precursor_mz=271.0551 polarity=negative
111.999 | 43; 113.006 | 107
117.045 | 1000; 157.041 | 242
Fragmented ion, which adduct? [M-H]-. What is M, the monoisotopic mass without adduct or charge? 272.0619. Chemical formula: C14H12N2O2S. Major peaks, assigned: 157.041 C9H5N2O-; 117.045 C7H5N2-; 113.006 C5H5OS-. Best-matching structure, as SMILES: Cc1occc1SCC(=O)Nc1ccc(C#N)cc1. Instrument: Bruker timsTOF Pro 2. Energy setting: 40 eV. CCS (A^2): 162.5.
